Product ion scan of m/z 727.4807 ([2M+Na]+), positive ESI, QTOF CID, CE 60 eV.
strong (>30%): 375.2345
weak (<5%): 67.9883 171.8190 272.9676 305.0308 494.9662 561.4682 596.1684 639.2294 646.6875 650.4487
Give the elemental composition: C18H32N4O3. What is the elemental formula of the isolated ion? C36H64N8NaO6+. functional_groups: amide, lactam, secondary amine, tertiary amine, piperidine, piperazine, morpholine. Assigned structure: C(C(=O)N1CCC(CN2CC(C)OC(C)C2)CC1)N1CCNCC1=O.
